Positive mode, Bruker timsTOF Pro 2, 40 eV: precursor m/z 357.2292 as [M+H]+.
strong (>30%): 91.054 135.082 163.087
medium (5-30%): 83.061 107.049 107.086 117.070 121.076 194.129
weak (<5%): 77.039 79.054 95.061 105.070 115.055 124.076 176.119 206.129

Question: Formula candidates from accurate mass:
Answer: C11H30FN8O2P (+1.6 ppm), C20H28N4O2 (+2.0 ppm), C17H32ClF3N2 (+3.7 ppm), C19H32O6 (+5.7 ppm); 35 CHNOPSFCl formulas within 10 ppm
Question: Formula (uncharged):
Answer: C20H28N4O2
Question: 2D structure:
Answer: CCOc1ccccc1CNCC1CCC(=O)N(C)C1c1nccn1C
